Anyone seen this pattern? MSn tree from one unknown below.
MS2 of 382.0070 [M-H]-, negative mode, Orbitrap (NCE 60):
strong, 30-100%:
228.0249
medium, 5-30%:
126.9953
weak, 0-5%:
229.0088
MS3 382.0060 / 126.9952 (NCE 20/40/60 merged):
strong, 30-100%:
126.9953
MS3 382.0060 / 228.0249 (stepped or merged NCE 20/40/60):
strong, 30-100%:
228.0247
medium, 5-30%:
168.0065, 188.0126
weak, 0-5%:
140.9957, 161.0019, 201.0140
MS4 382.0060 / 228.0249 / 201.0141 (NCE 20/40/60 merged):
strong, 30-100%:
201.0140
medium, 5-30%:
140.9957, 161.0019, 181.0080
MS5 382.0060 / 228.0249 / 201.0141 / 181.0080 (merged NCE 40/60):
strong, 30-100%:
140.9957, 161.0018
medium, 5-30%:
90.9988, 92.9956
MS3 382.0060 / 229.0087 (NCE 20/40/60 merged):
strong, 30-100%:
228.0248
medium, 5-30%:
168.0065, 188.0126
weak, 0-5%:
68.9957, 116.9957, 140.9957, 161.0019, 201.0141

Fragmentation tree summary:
C15H7ClF6NO2-, minus C9H3F6NO gives C6H4ClO-
C15H7ClF6NO2-, minus C7H3ClO2 gives C8H4F6N-, minus CHN gives C7H3F6-, minus FH gives C7H2F5-
formula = C15H8ClF6NO2
smiles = O=C(Nc1cc(C(F)(F)F)cc(C(F)(F)F)c1)c1cc(Cl)ccc1O
